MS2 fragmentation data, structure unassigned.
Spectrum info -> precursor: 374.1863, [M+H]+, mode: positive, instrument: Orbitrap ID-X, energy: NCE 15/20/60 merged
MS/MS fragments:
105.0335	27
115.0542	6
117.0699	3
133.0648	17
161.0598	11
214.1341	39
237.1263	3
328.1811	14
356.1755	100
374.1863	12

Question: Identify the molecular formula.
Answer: C23H23N3O2
Question: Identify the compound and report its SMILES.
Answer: O=C(CCC(=O)c1ccccc1)Nc1ccccc1-c1cn2c(n1)CCCC2
